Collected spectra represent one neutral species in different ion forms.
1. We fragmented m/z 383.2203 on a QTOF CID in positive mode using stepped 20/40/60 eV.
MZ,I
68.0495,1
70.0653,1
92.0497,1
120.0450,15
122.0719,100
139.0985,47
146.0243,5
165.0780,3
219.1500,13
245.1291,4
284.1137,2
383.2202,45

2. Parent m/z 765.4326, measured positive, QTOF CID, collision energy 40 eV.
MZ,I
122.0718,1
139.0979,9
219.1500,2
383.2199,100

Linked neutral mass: 382.2130 from 383.2203 as [M+H]+; 382.2127 from 765.4326 as [2M+H]+
Molecular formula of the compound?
C20H26N6O2
Major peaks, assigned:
from the [2M+H]+ precursor, 383.2199 C20H27N6O2+, 139.0979 C6H11N4+
Putative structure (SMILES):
O=C(Nc1ccc(C(=O)N2CCCCCC2)cc1)NC1CCCn2ncnc21
